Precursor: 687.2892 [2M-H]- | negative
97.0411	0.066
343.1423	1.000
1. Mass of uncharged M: 344.1485
2. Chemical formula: C17H20N4O4
3. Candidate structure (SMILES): Cc1ccc(NC(=O)c2c[nH]c(=O)n2C)cc1C(=O)N1CCOCC1
4. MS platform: Bruker timsTOF Pro 2
5. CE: 20/40/60 eV combined
6. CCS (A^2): 262.6
